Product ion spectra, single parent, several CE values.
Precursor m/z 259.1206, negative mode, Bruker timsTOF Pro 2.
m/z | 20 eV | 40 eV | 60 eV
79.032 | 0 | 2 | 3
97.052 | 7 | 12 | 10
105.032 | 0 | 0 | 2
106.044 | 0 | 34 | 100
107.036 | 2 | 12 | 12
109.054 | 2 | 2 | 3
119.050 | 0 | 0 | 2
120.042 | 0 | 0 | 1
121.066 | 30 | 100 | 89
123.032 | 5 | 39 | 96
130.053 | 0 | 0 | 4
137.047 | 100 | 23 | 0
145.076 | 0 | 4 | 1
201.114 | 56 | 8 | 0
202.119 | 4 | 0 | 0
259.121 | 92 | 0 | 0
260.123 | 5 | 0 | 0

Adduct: [M-H]-
Fragments: 201.114 C11H13N4-; 137.047 C5H5N4O-; 123.032 C4H3N4O-; 121.066 C8H9O-; 107.036 C4H3N4-; 97.052 C3H5N4-
Formula: C13H16N4O2
Smiles: CCc1ccc(OCC(=O)Nc2n[nH]c(C)n2)cc1
Name: 2-(4-ethylphenoxy)-N-(5-methyl-1H-1,2,4-triazol-3-yl)acetamide
